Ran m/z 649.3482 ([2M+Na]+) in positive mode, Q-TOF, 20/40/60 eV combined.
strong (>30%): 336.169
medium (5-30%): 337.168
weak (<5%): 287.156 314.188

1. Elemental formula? C18H23N3O2
2. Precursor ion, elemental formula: C36H46N6NaO4+
